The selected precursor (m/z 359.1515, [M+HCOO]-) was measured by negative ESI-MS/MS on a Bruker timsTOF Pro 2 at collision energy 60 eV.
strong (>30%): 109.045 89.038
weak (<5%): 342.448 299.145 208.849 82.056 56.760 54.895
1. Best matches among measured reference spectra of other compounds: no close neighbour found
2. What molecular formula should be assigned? C17H19FN4O
3. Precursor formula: C18H20FN4O3-
4. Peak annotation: 109.045 C7H6F-; 89.038 C7H5-
5. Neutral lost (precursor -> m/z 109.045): C11H14N4O3
6. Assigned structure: O=C(Cc1cccc(F)c1)NC1CCCN(c2cccnn2)C1
7. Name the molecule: 2-(3-fluorophenyl)-N-[1-(pyridazin-3-yl)piperidin-3-yl]acetamide
